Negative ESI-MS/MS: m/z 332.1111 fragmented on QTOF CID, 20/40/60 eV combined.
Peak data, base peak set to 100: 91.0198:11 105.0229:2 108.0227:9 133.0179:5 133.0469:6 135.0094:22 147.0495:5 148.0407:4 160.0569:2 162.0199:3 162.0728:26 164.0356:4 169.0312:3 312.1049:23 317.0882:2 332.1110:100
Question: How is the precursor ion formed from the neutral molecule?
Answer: [M-H]-
Question: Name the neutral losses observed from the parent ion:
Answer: FH (hydrogen fluoride) to 312.1049
Question: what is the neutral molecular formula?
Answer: C18H17F2NO3
Question: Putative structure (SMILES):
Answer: COc1ccc(C(=O)NCC2(c3ccc(F)cc3F)CC2)c(O)c1
